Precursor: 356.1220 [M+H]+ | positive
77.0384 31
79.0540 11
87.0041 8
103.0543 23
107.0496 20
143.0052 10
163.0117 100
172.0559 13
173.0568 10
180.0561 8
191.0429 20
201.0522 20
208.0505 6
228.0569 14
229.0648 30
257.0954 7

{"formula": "C16H16F3N3O3", "smiles": "CCn1ncc(C(=O)Nc2ccc(CCC(=O)O)cc2)c1C(F)(F)F", "instrument": "Bruker timsTOF Pro 2", "collision_energy": "60 eV", "ccs": "182.6"}
